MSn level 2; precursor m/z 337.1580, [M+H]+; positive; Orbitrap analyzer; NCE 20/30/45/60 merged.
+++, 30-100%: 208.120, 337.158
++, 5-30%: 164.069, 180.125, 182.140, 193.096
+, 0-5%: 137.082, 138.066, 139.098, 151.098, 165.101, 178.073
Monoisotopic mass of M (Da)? 336.1510
Parent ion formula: C15H19F2N6O+
Assigned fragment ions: 208.120 C9H14N5O+; 180.125 C8H14N5+; 164.069 C7H8N4O+
Deduce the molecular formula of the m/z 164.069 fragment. C7H8N4O+
Loss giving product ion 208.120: C6H5F2N
What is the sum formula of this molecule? C15H18F2N6O
IHD? 9
Moieties: aniline nitrogen, urea, benzene ring, pyrimidine, aryl fluoride
What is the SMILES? c1c(F)cc(F)cc1NC(=O)Nc1cnc(N(C)C)nc1N(C)C
